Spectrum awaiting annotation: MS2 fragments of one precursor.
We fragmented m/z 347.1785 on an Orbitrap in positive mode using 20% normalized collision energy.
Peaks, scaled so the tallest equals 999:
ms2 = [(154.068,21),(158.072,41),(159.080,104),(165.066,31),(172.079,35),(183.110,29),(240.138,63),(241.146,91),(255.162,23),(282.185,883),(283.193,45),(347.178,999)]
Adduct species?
[M+H]+
What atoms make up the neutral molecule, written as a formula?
C19H26N2O2S
Structure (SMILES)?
C1CCC1c1cccc(C(=O)N2CCCC23CCCS(=N)(=O)C3)c1
